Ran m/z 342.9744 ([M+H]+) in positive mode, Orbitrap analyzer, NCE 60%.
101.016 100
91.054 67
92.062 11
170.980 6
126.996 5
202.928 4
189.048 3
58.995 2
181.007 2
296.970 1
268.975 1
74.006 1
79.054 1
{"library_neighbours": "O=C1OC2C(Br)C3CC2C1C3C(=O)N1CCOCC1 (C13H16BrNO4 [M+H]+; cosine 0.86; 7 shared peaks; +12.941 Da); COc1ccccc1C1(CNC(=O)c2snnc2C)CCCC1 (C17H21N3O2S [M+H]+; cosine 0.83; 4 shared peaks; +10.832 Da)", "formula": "C12H11BrN2O3S", "rdbe": "8", "smiles": "O=C(Nc1nccs1)C1C2CC3C(OC(=O)C31)C2Br"}
